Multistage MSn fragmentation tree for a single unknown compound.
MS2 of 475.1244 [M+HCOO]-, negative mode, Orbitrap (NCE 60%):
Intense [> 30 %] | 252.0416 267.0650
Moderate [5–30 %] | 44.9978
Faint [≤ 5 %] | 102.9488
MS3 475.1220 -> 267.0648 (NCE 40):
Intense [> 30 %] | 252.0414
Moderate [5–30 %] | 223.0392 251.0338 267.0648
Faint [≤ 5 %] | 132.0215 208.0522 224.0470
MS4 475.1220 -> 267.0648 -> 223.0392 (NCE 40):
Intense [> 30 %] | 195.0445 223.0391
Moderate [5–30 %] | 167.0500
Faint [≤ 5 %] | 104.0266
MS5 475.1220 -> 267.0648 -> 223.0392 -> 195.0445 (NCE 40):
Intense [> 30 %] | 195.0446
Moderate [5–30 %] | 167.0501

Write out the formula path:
C23H23O11- -(C7H12O7)-> C16H11O4- -(C2H4O)-> C14H7O3- -(CO)-> C13H7O2-
- Molecular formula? C22H22O9
- Which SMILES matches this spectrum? OC1C(O)C(CO)OC(Oc2ccc3c(=O)c(-c4ccc(OC)cc4)coc3c2)C1O
- What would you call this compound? Ononin
- Primary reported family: Fabaceae
